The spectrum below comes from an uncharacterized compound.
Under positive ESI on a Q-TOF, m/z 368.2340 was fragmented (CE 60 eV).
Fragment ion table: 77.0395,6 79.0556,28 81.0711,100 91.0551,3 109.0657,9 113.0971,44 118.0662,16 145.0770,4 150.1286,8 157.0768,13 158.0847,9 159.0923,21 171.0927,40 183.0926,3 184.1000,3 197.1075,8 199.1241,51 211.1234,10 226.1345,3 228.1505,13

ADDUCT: [M+H]+
FORMULA: C22H29N3O2
SMILES: COC1(C(=O)N2CCCC(c3nc(-c4ccccc4)c[nH]3)C2)CCCCC1
